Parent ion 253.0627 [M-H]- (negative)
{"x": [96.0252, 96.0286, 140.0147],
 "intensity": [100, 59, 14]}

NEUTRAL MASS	254.0703
CANDIDATE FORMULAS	C7H10N8OS (+0.6 ppm), C11H11FN2O4 (-1.2 ppm), C14H10N2O3 (+3.3 ppm), C9H16F2N2S2 (-9.1 ppm); 26 CHNOPSFCl formulas within 10 ppm
FORMULA	C11H11FN2O4
SMILES	O=C(O)C1COCCN1C(=O)c1cncc(F)c1
NAME	4-(5-fluoropyridine-3-carbonyl)morpholine-3-carboxylic acid
INSTRUMENT	Bruker timsTOF Pro 2
COLLISION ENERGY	40 eV
CCS	153.1
